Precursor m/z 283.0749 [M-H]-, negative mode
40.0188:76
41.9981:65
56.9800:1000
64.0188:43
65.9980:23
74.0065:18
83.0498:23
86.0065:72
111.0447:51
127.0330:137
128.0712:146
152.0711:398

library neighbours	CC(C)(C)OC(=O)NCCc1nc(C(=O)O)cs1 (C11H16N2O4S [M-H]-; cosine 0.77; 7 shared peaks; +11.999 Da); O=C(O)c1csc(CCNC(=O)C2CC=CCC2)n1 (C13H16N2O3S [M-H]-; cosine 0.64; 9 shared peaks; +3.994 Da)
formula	C12H16N2O4S
fragments	128.0712 C6H10NO2-; 127.0330 C5H7N2S-; 40.0188 C2H2N-
groups	carboxylic acid; amide; thiazole
smiles	O=C(O)c1csc(CCNC(=O)C2CCCCO2)n1
instrument	Orbitrap ID-X
collision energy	60% (normalized)
